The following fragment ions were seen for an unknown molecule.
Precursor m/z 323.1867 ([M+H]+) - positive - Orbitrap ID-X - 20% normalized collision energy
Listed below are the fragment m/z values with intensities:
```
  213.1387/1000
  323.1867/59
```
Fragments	213.1387 C14H17N2+
Formula	C19H22N4O
Groups	tertiary amine, nitrile, benzene ring, piperidine
Smiles	Cc1ccc(OCC2CCN(Cc3ccc(C#N)cc3)CC2)nn1
